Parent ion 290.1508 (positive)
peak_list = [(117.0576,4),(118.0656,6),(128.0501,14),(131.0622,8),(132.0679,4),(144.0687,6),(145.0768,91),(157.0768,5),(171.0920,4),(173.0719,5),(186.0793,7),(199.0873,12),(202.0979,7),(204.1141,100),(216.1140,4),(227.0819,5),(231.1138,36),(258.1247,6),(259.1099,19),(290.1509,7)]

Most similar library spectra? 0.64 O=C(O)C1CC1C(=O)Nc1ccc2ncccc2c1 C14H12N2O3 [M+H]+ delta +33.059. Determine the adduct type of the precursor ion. [M+H]+. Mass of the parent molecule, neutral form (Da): 289.1426. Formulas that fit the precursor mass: C8H19N9OS (+0.7 ppm), C15H19N3O3 (+3.1 ppm), C10H20ClN7O (+6.0 ppm); 20 CHNOPSFCl formulas within 10 ppm. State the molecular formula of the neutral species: C15H19N3O3. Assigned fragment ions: 231.1138 C13H15N2O2+; 204.1141 C11H14N3O+; 145.0768 C9H9N2+. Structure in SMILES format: CNC(=O)Cn1ccc2ccc(NC(=O)CCOC)cc21. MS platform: Bruker timsTOF Pro 2. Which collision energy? 20/40/60 eV combined. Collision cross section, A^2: 166.8.
